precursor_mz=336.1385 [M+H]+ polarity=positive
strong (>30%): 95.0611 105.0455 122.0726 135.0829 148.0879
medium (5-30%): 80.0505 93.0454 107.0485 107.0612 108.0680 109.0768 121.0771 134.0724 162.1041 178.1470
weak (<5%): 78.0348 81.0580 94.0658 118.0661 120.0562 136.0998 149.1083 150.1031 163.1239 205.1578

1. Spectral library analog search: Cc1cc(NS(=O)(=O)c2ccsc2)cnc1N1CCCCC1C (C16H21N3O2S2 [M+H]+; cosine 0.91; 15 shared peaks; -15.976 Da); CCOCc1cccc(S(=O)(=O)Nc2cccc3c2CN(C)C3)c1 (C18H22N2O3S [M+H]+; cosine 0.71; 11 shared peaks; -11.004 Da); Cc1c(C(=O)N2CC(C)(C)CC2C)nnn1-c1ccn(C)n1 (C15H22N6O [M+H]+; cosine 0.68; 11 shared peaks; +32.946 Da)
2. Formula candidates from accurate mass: C8H23ClFN7O2S (+1.7 ppm), C14H26NO4PS (-2.4 ppm), C16H21N3O3S (+2.6 ppm), C14H18FN7S (-4.8 ppm), C13H17N7O4 (-8.9 ppm); 59 CHNOPSFCl formulas within 10 ppm
3. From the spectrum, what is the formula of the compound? C16H21N3O3S
4. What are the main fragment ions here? 148.0879 C8H10N3+, 122.0726 C6H8N3+, 105.0455 C6H5N2+
5. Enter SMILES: Cc1cc(NS(=O)(=O)c2ccoc2)cnc1N1CCCCC1C
6. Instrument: Bruker timsTOF Pro 2
7. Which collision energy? 60 eV
8. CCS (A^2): 180.3
